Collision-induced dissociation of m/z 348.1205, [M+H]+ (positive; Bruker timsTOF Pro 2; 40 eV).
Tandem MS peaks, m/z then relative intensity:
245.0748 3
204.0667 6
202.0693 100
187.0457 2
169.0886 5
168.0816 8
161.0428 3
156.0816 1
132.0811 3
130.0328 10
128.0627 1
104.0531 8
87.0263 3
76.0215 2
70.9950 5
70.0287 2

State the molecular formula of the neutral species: C17H21N3OS2. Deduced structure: n1c(CNC(=O)N2CCSCC2)csc1CCc1ccccc1. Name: N-{[2-(2-phenylethyl)-1,3-thiazol-4-yl]methyl}thiomorpholine-4-carboxamide.
